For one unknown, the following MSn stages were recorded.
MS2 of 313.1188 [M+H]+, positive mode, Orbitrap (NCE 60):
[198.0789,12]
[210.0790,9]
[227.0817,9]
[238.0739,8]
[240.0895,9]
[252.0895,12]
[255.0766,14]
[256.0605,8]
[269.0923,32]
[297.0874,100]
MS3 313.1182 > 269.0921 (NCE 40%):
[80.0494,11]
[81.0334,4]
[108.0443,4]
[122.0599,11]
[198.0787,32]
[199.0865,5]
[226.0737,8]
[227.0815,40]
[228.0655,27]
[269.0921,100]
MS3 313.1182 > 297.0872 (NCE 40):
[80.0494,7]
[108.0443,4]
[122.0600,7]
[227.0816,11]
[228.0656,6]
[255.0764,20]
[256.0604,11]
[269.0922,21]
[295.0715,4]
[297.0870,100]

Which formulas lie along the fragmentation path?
C17H17N2O4+ -(C2H4O)-> C15H13N2O3+
C17H17N2O4+ -(CH4)-> C16H13N2O4+
1. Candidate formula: C17H16N2O4
2. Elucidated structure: COc1ccc(-c2nc3ccc(NC(C)=O)cc3o2)cc1OC
3. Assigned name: N-[2-(3,4-dimethoxyphenyl)-1,3-benzoxazol-6-yl]acetamide
